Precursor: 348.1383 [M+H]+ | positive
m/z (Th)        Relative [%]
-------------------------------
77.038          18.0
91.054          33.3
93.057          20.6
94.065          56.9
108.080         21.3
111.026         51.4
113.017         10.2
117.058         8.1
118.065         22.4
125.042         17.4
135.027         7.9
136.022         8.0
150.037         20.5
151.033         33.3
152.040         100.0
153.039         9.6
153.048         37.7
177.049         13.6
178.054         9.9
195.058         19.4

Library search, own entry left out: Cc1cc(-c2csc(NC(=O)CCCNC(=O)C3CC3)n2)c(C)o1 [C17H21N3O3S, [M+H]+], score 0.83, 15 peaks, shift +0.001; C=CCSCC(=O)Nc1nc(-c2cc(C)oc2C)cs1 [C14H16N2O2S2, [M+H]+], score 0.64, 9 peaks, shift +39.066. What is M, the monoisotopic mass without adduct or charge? 347.1304. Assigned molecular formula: C17H21N3O3S. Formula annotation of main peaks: 153.048 C7H9N2S+; 152.040 C7H8N2S+; 151.033 C7H7N2S+; 108.080 C7H10N+; 94.065 C6H8N+. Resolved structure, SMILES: Cc1cc(-c2csc(NC(=O)C(C)NC(=O)C3CCC3)n2)c(C)o1. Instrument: Bruker timsTOF Pro 2. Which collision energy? 60 eV. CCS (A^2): 188.4.
